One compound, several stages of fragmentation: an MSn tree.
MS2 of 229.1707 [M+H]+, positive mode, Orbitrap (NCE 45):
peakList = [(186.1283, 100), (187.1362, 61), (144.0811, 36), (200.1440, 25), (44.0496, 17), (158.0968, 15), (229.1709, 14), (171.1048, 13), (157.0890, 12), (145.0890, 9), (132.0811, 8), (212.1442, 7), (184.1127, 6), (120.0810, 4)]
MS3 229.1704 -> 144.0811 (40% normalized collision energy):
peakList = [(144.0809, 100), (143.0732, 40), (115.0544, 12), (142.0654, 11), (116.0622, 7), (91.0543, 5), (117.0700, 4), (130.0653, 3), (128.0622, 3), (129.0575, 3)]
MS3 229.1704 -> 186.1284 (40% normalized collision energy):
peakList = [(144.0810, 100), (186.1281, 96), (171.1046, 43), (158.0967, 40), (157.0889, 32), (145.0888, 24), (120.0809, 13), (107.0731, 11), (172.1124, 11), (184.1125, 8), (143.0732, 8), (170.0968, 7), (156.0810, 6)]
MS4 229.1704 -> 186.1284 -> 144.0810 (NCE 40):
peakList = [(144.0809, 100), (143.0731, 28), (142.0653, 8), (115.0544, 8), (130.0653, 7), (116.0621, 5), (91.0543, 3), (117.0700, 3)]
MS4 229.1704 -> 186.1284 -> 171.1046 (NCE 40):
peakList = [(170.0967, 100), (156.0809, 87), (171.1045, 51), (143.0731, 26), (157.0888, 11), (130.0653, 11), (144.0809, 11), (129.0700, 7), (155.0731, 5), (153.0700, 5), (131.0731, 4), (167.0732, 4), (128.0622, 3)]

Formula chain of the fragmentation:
C15H21N2+ -(C5H11N)-> C10H10N+
C15H21N2+ -(C2H5N)-> C13H16N+ -(C3H6)-> C10H10N+
C15H21N2+ -(C2H5N)-> C13H16N+ -(CH3)-> C12H13N+
Top-ranked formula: C15H20N2. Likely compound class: Benzodiazepines / 1,4-benzodiazepines. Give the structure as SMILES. c1cc2c3c(c1)C1CCCC1CN3CCNC2. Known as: Vabicaserin.
